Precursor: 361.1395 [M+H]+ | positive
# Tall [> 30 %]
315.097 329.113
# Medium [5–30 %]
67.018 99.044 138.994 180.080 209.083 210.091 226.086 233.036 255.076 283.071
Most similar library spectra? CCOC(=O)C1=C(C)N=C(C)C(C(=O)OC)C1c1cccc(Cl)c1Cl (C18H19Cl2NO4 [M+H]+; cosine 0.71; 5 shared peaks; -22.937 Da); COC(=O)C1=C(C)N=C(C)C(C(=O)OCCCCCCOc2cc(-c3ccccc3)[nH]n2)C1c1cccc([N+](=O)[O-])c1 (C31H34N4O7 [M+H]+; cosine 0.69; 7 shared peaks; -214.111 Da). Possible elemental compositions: C18H20N2O6 (+0.2 ppm), C17H15F3N6 (+3.3 ppm), C14H27F2O4PS (-3.7 ppm); 48 CHNOPSFCl formulas within 5 ppm. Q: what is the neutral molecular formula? C18H20N2O6. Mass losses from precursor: CH4O (methanol) to 329.113; C2H6O (ethanol) to 315.097. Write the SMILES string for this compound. CCOC(=O)C1=C(C)NC(C)=C(C(=O)OC)C1c1cccc([N+](=O)[O-])c1. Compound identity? nitrendipine. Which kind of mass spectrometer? Orbitrap ID-X. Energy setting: stepped or merged NCE 20/30/60.
